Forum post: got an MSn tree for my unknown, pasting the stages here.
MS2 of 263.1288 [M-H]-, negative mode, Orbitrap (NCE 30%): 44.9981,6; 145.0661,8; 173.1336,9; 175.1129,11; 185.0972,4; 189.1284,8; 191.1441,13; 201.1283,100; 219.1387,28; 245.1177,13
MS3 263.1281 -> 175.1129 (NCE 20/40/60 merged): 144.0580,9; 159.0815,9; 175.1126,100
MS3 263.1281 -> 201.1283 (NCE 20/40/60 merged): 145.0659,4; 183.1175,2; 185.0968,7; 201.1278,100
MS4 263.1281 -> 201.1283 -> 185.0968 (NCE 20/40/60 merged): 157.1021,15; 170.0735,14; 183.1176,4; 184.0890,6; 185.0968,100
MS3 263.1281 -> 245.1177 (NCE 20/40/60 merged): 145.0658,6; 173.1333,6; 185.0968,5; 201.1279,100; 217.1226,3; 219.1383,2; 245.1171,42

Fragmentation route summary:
C15H19O4- -(C3H4O3)-> C12H15O-
C15H19O4- -(CH2O3)-> C14H17O- -(CH4)-> C13H13O-
C15H19O4- -(H2O)-> C15H17O3-
Formula: C15H20O4
Class: Prenol lipids / Terpene lactones
Smiles: CC1=C2CC(C)(C)CC2C(O)C2=C(C1)C(=O)OC2O
Name: Blennin B
Reported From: Lactarius blennius
